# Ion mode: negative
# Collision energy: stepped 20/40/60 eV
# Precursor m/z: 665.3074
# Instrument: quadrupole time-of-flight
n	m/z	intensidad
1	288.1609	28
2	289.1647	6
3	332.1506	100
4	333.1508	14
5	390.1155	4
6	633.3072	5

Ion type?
[2M-H]-
Chemical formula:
C18H23NO5
For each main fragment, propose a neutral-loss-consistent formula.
332.1506 C18H22NO5-; 288.1609 C17H22NO3-
Canonical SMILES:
COc1cc(C)c(C(=O)N2CC3CCCC3(C(=O)O)C2)cc1OC
Name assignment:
(3aS,6aR)-2-(4,5-dimethoxy-2-methylbenzoyl)-octahydrocyclopenta[c]pyrrole-3a-carboxylic acid
